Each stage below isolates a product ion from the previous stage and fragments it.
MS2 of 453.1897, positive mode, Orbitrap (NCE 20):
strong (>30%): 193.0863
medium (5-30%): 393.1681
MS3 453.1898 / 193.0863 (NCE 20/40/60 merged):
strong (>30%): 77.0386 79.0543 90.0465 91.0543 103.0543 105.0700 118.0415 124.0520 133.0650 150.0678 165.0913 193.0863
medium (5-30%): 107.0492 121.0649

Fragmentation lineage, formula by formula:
C24H30NaO7+, minus C13H17NaO4 gives C11H13O3+
Q: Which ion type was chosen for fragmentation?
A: [M+Na]+
Q: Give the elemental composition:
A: C24H30O7
Q: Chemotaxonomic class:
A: Benzenoids > Benzene and substituted derivatives > Benzyloxycarbonyls
Q: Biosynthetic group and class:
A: Shikimates and Phenylpropanoids / Lignans / Neolignans
Q: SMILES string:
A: C=CCc1cc(OC)c(OC(C)C(OC(C)=O)c2ccc(OC)c(OC)c2)c(OC)c1
Q: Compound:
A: Maceneolignan H
Q: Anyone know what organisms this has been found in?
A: Myristica fragrans
